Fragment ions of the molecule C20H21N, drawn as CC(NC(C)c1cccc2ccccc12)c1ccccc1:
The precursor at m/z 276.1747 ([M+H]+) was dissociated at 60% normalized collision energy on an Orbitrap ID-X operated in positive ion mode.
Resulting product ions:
strong (>30%): 153.0698 [C12H9+] 155.0854 [C12H11+]
medium (5-30%): 105.0696 [C8H9+] 115.0540 [C9H7+] 129.0697 [C10H9+] 154.0777 [C12H10+]
weak (<5%): 128.0619 [C10H8+]
